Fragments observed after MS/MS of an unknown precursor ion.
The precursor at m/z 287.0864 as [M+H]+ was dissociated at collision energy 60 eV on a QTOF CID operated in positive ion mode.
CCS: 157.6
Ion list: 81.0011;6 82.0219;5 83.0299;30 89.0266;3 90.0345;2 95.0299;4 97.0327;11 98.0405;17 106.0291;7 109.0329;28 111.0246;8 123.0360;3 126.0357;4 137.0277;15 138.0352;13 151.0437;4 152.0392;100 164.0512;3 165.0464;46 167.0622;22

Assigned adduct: [M+H]+. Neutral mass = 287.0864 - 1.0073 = 286.0791 Da.
Taking C12H15FN2O3S from the 45 candidates at 10 ppm (+1.3 ppm error, RDBE 6).
Explained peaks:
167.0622 C8H8FN2O+, loss of C4H8O2S
165.0464 C8H6FN2O+, loss of C4H10O2S
138.0352 C7H5FNO+, loss of C5H11NO2S
109.0329 C3H9O2S+, loss of C9H7FN2O
81.0011 CH5O2S+, loss of C11H11FN2O
Compound: CC(CS(C)(=O)=O)N(C)c1nc2c(F)cccc2o1; Formula: C12H15FN2O3S
